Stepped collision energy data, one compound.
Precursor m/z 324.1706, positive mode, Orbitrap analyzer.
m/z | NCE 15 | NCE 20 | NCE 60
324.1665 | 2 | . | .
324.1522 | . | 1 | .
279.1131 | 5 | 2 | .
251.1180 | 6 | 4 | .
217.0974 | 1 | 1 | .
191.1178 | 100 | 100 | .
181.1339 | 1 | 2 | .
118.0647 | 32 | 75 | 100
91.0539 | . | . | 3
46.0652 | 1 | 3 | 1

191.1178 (C11H15N2O+) is most intense at low collision energy but is overtaken by 118.0647 (C8H8N+) at high collision energy.
{"adduct": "[M+H]+", "fragments": "191.1178 C11H15N2O+; 118.0647 C8H8N+", "formula": "C19H21N3O2", "smiles": "CCNC(=O)C1Cc2ccccc2N1C(=O)NCc1ccccc1"}
